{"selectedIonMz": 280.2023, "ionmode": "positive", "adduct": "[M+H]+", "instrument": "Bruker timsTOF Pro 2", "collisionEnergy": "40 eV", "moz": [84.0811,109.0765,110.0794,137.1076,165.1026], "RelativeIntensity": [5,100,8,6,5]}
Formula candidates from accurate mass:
C8H25N9S (-1.2 ppm), C15H25N3O2 (+1.2 ppm), C10H26ClN7 (+4.3 ppm), C13H30NO3P (-4.7 ppm), C8H22FN9O (+6.8 ppm); 8 CHNOPSFCl formulas within 10 ppm
Which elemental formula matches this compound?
C15H25N3O2
Give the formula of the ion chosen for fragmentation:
C15H26N3O2+
Which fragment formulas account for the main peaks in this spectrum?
165.1026 C9H13N2O+; 137.1076 C8H13N2+; 109.0765 C6H9N2+; 84.0811 C5H10N+
In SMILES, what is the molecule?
COC1(CNC(=O)C(C)Cc2c(C)n[nH]c2C)CCC1
